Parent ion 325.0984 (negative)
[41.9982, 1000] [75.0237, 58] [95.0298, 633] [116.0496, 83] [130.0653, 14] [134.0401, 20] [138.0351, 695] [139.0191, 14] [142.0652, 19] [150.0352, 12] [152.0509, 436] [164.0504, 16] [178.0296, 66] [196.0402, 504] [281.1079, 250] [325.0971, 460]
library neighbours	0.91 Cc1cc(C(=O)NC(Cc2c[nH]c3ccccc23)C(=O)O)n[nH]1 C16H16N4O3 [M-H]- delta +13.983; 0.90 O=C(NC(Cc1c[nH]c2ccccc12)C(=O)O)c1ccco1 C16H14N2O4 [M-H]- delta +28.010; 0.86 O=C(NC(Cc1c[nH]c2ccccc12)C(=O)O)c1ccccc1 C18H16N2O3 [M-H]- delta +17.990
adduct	[M-H]-
formula	C18H15FN2O3
diagnostic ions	41.9982 = cyanate
class	Benzenoids > Benzene and substituted derivatives > Benzoic acids and derivatives
smiles	O=C(NC(Cc1c[nH]c2ccccc12)C(=O)O)c1ccc(F)cc1
instrument	Orbitrap ID-X, MSn scans merged into one pseudo-MS2
collision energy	stepped or merged NCE 20/30/40/60
